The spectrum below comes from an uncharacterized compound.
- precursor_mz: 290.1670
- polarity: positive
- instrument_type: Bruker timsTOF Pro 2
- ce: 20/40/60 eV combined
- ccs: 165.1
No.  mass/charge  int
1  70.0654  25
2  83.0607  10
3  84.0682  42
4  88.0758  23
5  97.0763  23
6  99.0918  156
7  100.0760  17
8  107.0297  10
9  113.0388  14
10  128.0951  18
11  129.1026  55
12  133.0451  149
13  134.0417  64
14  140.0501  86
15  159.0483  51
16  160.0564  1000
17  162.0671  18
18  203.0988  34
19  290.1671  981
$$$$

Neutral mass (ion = [M+H]+): 290.1670 - 1.0073 = 289.1597 Da.
Within 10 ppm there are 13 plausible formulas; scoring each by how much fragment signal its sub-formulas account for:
C13H21F2N3O2 -1.6 ppm, 24%
C16H20FN3O +2.4 ppm, 96%
C9H17F2N9 +7.7 ppm, 80%
Taking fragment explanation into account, C16H20FN3O ranks highest (+2.4 ppm; RDBE 8).
My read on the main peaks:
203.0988 C12H12FN2+, loss of C4H9NO
160.0564 C10H7FN+, loss of C6H14N2O
159.0483 C10H6FN+, loss of C6H15N2O
129.1026 C6H13N2O+, loss of C10H8FN
99.0918 C5H11N2+, loss of C11H10FNO
84.0682 C4H8N2+, loss of C12H13FNO
Answer: C16H20FN3O, c1c(F)cc(CN2CCN(CCO)CC2)c2ncccc12
